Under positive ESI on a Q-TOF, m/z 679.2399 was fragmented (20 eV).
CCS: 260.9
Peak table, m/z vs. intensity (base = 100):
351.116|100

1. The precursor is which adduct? [2M+Na]+
2. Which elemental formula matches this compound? C13H15F3N6O
